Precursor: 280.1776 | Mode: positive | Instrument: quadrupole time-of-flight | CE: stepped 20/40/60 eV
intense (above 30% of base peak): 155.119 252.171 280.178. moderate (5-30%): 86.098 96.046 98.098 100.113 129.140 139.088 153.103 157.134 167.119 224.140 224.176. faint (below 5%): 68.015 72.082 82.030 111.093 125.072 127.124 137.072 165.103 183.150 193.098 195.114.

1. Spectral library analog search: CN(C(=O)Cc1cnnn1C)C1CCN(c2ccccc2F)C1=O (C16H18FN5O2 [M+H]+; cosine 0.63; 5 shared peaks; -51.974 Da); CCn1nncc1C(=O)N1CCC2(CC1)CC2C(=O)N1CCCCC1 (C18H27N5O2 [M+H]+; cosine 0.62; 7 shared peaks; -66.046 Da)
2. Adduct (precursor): [M+H]+
3. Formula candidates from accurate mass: C13H21N5O2 (+2.9 ppm), C11H26N3O3P (-3.1 ppm), C13H29NOS2 (+4.5 ppm), C8H22ClN9 (+5.9 ppm); 8 CHNOPSFCl formulas within 10 ppm
4. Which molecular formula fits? C13H21N5O2
5. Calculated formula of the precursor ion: C13H22N5O2+
6. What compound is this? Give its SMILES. CCCN1CCCN(C(=O)c2cnnn2CC)CC1=O
